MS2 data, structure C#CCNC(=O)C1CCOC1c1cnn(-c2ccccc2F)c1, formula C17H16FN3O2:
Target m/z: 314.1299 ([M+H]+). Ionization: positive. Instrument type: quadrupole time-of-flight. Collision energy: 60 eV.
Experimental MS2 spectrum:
**major** 95.029 [C6H4F+], 116.050 [C8H6N+], 122.041, 163.067 [C9H8FN2+]
**moderate** 70.029 [C3H4NO+], 75.023 [C6H3+], 77.039 [C6H5+], 80.049 [C5H6N+], 94.065 [C6H8N+], 102.034 [C7H4N+], 109.045 [C7H6F+], 136.056, 146.040 [C9H5FN+], 148.056, 175.069, 201.083 [C12H10FN2+]
Ion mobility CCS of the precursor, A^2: 175.7
